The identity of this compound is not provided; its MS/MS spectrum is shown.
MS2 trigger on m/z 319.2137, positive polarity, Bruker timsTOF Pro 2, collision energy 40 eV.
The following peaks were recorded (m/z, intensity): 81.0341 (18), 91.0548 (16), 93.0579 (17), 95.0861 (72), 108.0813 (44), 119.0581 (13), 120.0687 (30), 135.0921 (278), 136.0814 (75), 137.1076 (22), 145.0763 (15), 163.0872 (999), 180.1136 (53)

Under [M+H]+, neutral M equals 319.2137 - 1.0073 = 318.2064 Da.
14 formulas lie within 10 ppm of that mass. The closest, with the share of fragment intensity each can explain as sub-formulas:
C17H26N4O2 +2.7 ppm, 95%
C12H27ClN8 +5.4 ppm, 70%
C10H23FN10O +7.5 ppm, 33%
C12H24F2N8 -8.7 ppm, 34%
C22H26N2 -10.0 ppm, 30%
Result: C17H26N4O2 explains the most MS/MS signal at +2.7 ppm, RDBE 7.
Annotated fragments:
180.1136 C9H14N3O+, loss of C8H13NO
163.0872 C9H11N2O+, loss of C8H16N2O
135.0921 C8H11N2+, loss of C9H16N2O2
108.0813 C7H10N+, loss of C10H17N3O2
95.0861 C7H11+, loss of C10H16N4O2
Give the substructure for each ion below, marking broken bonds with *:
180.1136 *NC(=O)c1c(CC)ncnc1CC
163.0872 *C(=O)c1c(CC)ncnc1CC
135.0921 *c1c(CC)ncnc1CC
108.0813 *NCC1CCC(*)CC1
The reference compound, CCc1ncnc(CC)c1C(=O)NCC1CCC(C(N)=O)CC1, has the formula C17H26N4O2.
